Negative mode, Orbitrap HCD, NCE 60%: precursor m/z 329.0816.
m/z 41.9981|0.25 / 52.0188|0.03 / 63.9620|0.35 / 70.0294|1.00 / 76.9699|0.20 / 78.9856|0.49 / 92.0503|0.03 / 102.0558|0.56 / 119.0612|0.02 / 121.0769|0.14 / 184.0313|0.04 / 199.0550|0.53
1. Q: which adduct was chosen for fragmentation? [M-H]-
2. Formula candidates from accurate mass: C13H18N2O6S (+1.0 ppm), C12H16FN4O4P (-1.3 ppm), C8H13F3N6O5 (-3.3 ppm), C11H16Cl2N8 (+4.2 ppm); 43 CHNOPSFCl formulas within 5 ppm
3. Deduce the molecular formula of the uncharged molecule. C13H18N2O6S
4. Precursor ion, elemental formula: C13H17N2O6S-
5. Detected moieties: carboxylic acid, amide, methoxy, aniline nitrogen, sulfonamide, benzene ring
6. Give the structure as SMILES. COC(C)(C(=O)O)C(=O)NCc1ccccc1NS(C)(=O)=O
